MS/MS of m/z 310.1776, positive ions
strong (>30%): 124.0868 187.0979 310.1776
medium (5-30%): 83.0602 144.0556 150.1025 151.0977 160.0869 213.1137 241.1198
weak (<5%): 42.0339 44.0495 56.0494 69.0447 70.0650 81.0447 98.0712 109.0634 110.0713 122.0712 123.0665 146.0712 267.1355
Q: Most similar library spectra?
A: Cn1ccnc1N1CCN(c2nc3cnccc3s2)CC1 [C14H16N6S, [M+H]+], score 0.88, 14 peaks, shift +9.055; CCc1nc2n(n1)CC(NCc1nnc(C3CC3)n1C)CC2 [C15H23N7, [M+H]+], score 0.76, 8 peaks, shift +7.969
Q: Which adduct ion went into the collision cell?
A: [M+H]+
Q: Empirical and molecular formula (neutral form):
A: C16H19N7
Q: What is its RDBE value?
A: 11
Q: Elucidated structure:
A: Cc1nc(N2CCN(c3nccn3C)CC2)c2ccncc2n1
Q: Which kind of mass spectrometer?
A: Orbitrap ID-X
Q: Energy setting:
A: stepped or merged NCE 20/45/60
